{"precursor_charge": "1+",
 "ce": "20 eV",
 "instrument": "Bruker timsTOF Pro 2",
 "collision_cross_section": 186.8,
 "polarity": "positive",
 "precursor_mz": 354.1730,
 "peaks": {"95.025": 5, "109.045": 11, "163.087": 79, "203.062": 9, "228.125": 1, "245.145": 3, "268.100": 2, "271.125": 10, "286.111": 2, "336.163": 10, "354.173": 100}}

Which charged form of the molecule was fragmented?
[M+H]+
Detected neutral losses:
H2O (water) to 336.163
Q: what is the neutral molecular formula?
C19H20FN5O
Molecular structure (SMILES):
O=C(Nc1ccnn1Cc1ccccc1F)c1ccn(C2CCCC2)n1
